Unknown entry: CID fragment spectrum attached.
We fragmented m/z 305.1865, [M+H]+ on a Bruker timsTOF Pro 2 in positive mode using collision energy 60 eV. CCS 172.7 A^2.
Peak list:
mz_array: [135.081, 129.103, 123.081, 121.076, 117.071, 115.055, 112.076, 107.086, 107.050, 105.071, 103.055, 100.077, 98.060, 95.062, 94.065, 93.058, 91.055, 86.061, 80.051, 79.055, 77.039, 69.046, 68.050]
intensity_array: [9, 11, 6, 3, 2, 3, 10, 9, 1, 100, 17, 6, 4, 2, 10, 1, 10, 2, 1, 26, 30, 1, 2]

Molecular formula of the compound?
C17H24N2O3
Can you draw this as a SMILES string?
Cc1ccc(OCCC(=O)N2CCOC3CNCC32)cc1C
